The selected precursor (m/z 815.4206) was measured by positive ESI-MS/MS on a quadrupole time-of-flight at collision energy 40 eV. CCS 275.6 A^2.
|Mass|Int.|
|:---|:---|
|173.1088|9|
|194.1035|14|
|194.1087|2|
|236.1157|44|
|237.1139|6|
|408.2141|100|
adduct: [2M+H]+
formula: C21H25N7O2
fragments: 408.2141 C21H26N7O2+; 236.1157 C10H14N5O2+; 194.1035 C8H12N5O+
smiles: n1(-c2ccccc2)nc(C)c(C2COCCN2C(=O)c2nc3n(n2)CCCN3)c1C
